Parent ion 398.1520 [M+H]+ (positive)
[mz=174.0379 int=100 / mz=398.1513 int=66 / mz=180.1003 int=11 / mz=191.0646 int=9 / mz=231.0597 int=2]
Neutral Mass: 397.1436
Candidate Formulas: C23H24ClNO3 (+0.6 ppm), C21H26ClF2NS (+1.2 ppm), C14H28N3O6PS (+2.7 ppm), C19H22F3N3OS (+2.9 ppm), C15H28ClF4NO2S (-4.6 ppm); 127 CHNOPSFCl formulas within 10 ppm
Formula: C19H22F3N3OS
Groups: amide; secondary amine; benzene ring; thiazole; trifluoromethyl
Smiles: O=C(CNC1CCCCC1C(F)(F)F)NC(c1ccccc1)c1nccs1
Instrument: Bruker timsTOF Pro 2
Collision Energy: 20 eV
Ccs: 186.3
